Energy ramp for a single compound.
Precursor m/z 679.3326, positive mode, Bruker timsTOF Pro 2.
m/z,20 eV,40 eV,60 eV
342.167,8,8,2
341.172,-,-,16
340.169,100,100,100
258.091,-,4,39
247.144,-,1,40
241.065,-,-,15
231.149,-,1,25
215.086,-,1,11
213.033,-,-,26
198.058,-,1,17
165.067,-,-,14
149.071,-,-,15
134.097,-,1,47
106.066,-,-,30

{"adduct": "[2M+H]+", "fragments": "258.091 C10H16N3O3S+, 231.149 C14H19N2O+, 198.058 C9H12NO2S+, 149.071 C8H9N2O+, 106.066 C7H8N+", "formula": "C16H25N3O3S", "smiles": "CN(C)S(=O)(=O)c1ccc(CNC(=O)NC2CCCCC2)cc1"}
